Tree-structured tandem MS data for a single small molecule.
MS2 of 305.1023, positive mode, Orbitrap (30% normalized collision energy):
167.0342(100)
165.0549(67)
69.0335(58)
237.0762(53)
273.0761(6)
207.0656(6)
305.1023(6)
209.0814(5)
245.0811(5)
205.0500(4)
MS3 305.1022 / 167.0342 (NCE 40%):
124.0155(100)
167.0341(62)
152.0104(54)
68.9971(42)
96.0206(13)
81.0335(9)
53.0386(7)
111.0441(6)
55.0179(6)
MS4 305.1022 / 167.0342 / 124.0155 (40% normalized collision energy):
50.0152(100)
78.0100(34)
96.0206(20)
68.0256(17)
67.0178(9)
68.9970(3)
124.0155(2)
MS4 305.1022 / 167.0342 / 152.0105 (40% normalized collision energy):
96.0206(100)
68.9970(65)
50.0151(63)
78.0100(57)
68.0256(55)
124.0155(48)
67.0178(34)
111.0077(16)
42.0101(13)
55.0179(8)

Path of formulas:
C16H17O6+, minus C8H10O2 gives C8H7O4+, minus C2H3O gives C6H4O3+
C16H17O6+, minus C8H10O2 gives C8H7O4+, minus CH3 gives C7H4O4+
What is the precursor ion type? [M+H]+. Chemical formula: C16H16O6. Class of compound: Organoheterocyclic compounds > Benzofurans. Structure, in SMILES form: COC1=CC(=O)CC(C)C12Oc1cc(OC)cc(O)c1C2=O. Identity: 4-Hydroxy-2',6-dimethoxy-6'-methyl-3H,4'H-spiro[1-benzofuran-2,1'-cyclohex[2]ene]-3,4'-dione.
